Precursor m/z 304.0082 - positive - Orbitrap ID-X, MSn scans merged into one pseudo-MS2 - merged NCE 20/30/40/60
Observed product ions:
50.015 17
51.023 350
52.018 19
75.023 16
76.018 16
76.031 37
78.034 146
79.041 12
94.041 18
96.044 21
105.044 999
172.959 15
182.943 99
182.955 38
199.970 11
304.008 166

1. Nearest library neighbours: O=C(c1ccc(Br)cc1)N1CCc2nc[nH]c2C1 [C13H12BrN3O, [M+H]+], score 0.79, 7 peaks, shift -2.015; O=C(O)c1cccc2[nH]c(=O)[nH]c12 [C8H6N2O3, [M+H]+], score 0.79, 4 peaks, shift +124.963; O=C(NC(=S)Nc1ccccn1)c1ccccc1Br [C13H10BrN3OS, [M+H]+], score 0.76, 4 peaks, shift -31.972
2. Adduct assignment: [M+H]+
3. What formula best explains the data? C13H10BrN3O
4. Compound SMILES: c1(Br)ccccc1C(=O)NN=Cc1ccncc1
